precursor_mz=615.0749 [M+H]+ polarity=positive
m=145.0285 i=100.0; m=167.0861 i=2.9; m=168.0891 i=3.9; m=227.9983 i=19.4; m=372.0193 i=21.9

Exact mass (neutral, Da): 614.0681
So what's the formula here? C29H24Cl2N2O7S
Which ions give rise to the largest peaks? 372.0193 C19H12Cl2NO3+, 227.9983 C10H8Cl2NO+, 145.0285 C9H5O2+
Calc. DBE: 18
Chemotaxonomic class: Organic acids and derivatives > Carboxylic acids and derivatives > Amino acids, peptides, and analogues
Can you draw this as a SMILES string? CS(=O)(=O)c1cccc(CC(NC(=O)c2c(Cl)cc3c(c2Cl)CCN(C(=O)c2ccc4ccoc4c2)C3)C(=O)O)c1
Identity: Lifitegrast
MS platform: Orbitrap ID-X
CE: NCE 30%
